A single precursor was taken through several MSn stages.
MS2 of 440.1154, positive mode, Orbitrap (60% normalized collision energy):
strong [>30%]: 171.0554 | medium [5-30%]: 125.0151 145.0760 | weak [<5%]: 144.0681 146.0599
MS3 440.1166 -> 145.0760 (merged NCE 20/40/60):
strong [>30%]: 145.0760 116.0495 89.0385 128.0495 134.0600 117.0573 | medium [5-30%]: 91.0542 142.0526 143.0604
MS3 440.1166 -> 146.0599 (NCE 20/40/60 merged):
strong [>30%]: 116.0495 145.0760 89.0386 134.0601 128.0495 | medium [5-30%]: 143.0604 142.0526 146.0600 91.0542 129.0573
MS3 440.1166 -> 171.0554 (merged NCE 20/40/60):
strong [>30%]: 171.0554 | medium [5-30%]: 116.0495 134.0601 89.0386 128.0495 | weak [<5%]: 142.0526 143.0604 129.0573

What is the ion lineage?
C26H19ClN3O2+ -(C17H10ClNO2)-> C9H9N2+
C26H19ClN3O2+ -(C17H11ClN2O)-> C9H8NO+
C26H19ClN3O2+ -(C16H12ClNO)-> C10H7N2O+
adduct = [M+H]+
formula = C26H18ClN3O2
smiles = O=C(Nc1ccc2ncccc2c1)C(=O)c1cn(Cc2ccc(Cl)cc2)c2ccccc12
name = Entasobulin
